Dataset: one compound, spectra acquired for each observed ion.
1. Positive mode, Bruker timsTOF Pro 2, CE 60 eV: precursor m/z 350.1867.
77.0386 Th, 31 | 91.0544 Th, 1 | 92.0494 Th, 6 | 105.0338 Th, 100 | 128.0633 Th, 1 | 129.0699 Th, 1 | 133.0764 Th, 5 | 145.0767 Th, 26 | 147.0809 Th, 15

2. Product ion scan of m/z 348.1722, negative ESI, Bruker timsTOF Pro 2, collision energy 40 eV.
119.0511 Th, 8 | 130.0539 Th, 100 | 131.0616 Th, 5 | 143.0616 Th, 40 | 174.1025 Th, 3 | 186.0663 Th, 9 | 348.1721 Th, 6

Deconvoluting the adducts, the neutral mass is 349.1794 from 350.1867 as [M+H]+; 349.1795 from 348.1722 as [M-H]-.
1. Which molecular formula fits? C21H23N3O2
2. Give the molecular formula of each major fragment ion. from the [M+H]+ precursor, 147.0809 C10H11O+, 145.0767 C9H9N2+, 105.0338 C7H5O+, 92.0494 C6H6N+, 77.0386 C6H5+
3. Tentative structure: c12ccccc1nc(CCN(C)C(=O)C1(c3ccccc3)CCCO1)[nH]2
